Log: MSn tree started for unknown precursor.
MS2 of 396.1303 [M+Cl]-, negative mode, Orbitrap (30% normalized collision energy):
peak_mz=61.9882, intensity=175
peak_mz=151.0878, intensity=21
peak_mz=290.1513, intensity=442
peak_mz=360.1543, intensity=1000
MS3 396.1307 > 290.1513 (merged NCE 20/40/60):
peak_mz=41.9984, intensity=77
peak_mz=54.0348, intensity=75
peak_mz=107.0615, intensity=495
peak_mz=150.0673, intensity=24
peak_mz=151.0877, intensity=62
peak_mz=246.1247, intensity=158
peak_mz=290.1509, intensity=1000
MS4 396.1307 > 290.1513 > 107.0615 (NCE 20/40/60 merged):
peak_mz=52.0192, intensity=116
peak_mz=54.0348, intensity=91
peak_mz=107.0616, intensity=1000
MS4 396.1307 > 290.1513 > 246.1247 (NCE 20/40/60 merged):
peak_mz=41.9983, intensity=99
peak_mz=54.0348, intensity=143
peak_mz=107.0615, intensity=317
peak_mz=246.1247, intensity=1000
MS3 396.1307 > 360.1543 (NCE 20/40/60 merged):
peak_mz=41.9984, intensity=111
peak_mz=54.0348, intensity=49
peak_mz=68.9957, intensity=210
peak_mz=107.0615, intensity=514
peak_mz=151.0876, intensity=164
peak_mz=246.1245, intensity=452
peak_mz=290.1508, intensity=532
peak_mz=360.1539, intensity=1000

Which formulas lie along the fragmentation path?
C16H22ClF3N3O3- -(CH2ClF3)-> C15H20N3O3- -(C9H13NO3)-> C6H7N2-
C16H22ClF3N3O3- -(CH2ClF3)-> C15H20N3O3- -(C2H4O)-> C13H16N3O2-
C16H22ClF3N3O3- -(ClH)-> C16H21F3N3O3-
Q: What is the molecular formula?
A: C16H22F3N3O3
Q: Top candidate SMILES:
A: C(=O)(NC1CCC(O)(C(F)(F)F)CC1)c1n[nH]c2c1CC(C)OC2C
